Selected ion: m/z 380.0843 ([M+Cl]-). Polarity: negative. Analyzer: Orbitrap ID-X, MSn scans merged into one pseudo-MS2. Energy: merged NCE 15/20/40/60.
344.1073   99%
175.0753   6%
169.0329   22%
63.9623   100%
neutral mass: 345.1147
formula: C17H19N3O3S
fragments: 344.1073 C17H18N3O3S-, 169.0329 C8H9O2S-, 63.9623 O2S-
smiles: Cc1cccc(CS(=O)(=O)NCc2ccc(-c3ccnn3C)o2)c1
